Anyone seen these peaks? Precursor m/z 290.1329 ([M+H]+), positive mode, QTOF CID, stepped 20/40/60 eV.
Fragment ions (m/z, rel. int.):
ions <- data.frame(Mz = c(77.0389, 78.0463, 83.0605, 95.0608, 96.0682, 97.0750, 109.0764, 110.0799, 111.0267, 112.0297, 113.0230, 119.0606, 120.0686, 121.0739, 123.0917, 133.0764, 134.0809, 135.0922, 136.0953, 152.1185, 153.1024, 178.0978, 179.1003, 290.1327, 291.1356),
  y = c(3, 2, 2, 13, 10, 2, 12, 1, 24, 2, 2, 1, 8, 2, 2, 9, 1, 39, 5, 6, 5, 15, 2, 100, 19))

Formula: C15H19N3OS
Smiles: Cc1cn2c(n1)CCC(NC(=O)Cc1ccc(C)s1)C2
